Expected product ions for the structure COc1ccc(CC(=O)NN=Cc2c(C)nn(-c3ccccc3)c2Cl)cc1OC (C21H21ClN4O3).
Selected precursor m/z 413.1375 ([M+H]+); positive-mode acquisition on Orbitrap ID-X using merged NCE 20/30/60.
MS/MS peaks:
413.1377 63
235.0746 66
218.0481 100
199.0979 7
194.0812 15
193.0527 18
183.0792 3
163.0628 13
155.0602 5
151.0753 95
148.0391 8
142.0525 3
138.0104 76
136.0518 3
108.0568 4
107.0490 8
105.0445 10
95.0490 29
77.0385 7
53.0385 3
